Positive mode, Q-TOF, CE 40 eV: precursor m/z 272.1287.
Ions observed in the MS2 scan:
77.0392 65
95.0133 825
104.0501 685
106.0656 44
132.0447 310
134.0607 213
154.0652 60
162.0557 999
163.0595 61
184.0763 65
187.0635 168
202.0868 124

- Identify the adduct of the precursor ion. [M+H]+
- Deduce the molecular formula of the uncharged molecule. C16H17NO3
- Any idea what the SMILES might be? COc1cccc2c1CCCCN2C(=O)c1ccco1
- What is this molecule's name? 1-(furan-2-carbonyl)-6-methoxy-2,3,4,5-tetrahydro-1H-1-benzazepine
